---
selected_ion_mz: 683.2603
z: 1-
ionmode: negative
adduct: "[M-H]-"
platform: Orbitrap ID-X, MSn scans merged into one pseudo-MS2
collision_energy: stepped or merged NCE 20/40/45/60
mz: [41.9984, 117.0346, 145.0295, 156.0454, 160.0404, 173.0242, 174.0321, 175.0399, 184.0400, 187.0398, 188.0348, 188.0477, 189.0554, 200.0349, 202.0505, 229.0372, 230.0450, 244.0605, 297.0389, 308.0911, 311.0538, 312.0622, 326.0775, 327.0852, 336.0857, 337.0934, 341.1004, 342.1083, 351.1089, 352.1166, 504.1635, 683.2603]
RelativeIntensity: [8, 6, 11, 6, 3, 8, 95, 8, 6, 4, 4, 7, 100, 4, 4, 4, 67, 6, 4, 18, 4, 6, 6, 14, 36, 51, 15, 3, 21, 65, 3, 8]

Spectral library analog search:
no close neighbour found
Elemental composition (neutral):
C38H40N2O10
